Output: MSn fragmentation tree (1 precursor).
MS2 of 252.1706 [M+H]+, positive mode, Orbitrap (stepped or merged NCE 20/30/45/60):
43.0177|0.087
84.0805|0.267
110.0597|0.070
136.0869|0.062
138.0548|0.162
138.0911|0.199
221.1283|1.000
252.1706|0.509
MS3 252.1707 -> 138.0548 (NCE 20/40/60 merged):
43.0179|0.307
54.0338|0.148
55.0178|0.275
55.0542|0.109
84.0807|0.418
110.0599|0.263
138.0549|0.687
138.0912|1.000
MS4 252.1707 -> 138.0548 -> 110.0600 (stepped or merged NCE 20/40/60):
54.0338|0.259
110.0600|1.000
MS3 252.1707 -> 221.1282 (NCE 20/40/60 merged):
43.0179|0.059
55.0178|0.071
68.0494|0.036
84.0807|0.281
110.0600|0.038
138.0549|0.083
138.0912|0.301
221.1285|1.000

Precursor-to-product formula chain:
C13H22N3O2+ -(C6H14N2)-> C7H8NO2+ -(CO)-> C6H8NO+
C13H22N3O2+ -(CH5N)-> C12H17N2O2+
Which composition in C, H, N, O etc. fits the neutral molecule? C13H21N3O2. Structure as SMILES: CNCC1CCCN1C(=O)CCc1cc(C)on1.
